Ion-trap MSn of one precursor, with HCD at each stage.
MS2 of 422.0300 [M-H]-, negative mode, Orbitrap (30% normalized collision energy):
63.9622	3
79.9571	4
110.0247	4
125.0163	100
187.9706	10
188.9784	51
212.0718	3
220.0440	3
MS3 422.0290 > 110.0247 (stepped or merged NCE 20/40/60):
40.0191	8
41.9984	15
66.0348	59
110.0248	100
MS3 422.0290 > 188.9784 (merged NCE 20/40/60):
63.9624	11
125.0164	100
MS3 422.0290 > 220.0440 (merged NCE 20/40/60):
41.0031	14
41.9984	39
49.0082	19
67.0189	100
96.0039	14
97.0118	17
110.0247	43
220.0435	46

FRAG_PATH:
C19H17ClNO4S2- -(C14H13ClO2S2)-> C5H4NO2-
C19H17ClNO4S2- -(C12H11NO2S)-> C7H6ClO2S-
C19H17ClNO4S2- -(C8H7ClO2S)-> C11H10NO2S-
- Composition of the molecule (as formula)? C19H18ClNO4S2
- Write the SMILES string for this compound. O=C(NCCc1cccs1)c1ccc(CS(=O)(=O)Cc2ccccc2Cl)o1
